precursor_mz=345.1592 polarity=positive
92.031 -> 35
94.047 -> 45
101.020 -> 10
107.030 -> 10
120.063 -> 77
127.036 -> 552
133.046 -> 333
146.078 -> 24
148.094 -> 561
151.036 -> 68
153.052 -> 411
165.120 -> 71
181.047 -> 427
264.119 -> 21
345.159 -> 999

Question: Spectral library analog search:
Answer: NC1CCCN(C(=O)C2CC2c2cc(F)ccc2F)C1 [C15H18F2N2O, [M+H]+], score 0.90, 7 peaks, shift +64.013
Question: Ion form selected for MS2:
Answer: [M+H]+
Question: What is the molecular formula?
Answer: C17H20F4N2O
Question: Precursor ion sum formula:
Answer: C17H21F4N2O+
Question: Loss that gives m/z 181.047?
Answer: C7H14F2N2
Question: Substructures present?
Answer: amide, tertiary amine, benzene ring, piperidine, aryl fluoride
Question: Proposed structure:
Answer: O=C(NC1CCN(CC(F)F)CC1)C1CC1c1c(F)cccc1F
Question: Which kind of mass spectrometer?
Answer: Bruker timsTOF Pro 2
Question: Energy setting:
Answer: stepped 20/40/60 eV
Question: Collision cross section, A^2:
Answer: 178.3
